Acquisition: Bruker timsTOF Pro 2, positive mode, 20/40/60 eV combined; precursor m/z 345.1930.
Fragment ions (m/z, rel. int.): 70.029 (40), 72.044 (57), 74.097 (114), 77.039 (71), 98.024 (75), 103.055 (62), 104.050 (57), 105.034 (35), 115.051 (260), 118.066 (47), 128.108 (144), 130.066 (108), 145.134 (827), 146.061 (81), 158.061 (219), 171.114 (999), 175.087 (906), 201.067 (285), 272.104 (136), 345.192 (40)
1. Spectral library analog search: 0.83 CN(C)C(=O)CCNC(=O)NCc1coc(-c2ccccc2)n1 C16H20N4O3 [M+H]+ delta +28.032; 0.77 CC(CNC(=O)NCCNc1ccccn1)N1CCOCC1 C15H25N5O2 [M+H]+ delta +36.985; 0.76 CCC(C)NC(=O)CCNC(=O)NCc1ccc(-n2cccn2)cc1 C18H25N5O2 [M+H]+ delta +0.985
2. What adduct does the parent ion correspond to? [M+H]+
3. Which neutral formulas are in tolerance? C10H26ClFN8O2 (+1.7 ppm), C18H24N4O3 (+2.6 ppm), C9H29N8O2PS (-4.2 ppm), C10H28N6O5S (+4.5 ppm), C15H28N4O3S (-7.2 ppm); 42 CHNOPSFCl formulas within 10 ppm
4. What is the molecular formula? C18H24N4O3
5. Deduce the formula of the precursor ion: C18H25N4O3+
6. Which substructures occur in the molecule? amide; urea; benzene ring
7. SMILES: CCC(C)NC(=O)CCNC(=O)NCc1cc(-c2ccccc2)no1
